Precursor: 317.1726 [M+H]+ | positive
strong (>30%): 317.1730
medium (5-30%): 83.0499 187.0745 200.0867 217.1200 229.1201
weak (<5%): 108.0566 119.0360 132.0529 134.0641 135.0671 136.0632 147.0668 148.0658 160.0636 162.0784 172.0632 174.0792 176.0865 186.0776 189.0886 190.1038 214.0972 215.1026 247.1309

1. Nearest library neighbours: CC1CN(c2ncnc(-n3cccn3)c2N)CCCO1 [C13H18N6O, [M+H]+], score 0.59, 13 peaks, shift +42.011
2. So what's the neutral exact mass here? 316.1648
3. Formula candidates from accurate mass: C15H20N6O2 (+1.7 ppm), C12H24ClF3N4 (+3.7 ppm), C20H22F2O (+4.6 ppm), C10H18F2N10 (-9.7 ppm); 32 CHNOPSFCl formulas within 10 ppm
4. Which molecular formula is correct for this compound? C15H20N6O2
5. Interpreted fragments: 172.0632 C8H6N5+; 162.0784 C7H8N5+; 160.0636 C7H6N5+; 83.0499 C5H7O+
6. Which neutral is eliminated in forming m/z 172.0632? C7H15NO2
7. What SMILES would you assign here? CC1CN(c2ncnc(-n3cccn3)c2N)CC2(CCOC2)O1
8. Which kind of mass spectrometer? Bruker timsTOF Pro 2
9. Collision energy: 20/40/60 eV combined
10. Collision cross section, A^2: 171.5
